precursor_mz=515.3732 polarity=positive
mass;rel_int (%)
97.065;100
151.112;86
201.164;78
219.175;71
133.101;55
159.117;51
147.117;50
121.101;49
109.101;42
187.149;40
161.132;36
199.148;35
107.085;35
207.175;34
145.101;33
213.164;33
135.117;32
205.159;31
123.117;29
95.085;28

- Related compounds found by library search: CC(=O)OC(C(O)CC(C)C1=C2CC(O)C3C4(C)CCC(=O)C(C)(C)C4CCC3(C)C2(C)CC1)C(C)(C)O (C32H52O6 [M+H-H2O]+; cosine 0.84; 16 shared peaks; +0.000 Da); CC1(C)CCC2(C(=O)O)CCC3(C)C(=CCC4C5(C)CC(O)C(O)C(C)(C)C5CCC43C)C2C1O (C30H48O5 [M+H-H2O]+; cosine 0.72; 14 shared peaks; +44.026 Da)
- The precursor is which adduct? [M+H]+
- Possible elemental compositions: C32H50O5 (+0.2 ppm), C24H52ClFN4O4 (-0.4 ppm), C26H43FN10 (+0.6 ppm), C23H49F3N6OS (+3.6 ppm), C30H47FN4O2 (-4.6 ppm); 36 CHNOPSFCl formulas within 5 ppm
- Chemical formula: C32H50O5
- Main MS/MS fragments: 219.175 C15H23O+, 201.164 C15H21+, 151.112 C10H15O+, 133.101 C10H13+, 97.065 C6H9O+
- Neutral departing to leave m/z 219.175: C17H28O4
- SMILES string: CC(=O)OC(CC(C)C1=C2CC(O)C3C4(C)CCC(=O)C(C)(C)C4CCC3(C)C2(C)CC1)C1OC1(C)C
- State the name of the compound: Alisol B 23-acetate
- MS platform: Orbitrap ID-X
- Collision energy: 30% (normalized)
